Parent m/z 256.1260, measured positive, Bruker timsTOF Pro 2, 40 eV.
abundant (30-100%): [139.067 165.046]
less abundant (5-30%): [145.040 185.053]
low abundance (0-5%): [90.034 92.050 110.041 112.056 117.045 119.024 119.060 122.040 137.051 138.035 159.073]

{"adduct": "[M+H]+", "neutral_mass": "255.1183", "precursor_ion": "C12H16F2N3O+", "fragments": "185.053 C8H7F2N2O+; 165.046 C8H6FN2O+; 159.073 C7H9F2N2+; 145.040 C8H5N2O+; 139.067 C7H8FN2+", "formula": "C12H15F2N3O", "rdbe": "6", "groups": "urea, pyridine", "smiles": "C(F)(F)c1ncc(NC(=O)NC2CC2C)cc1C"}
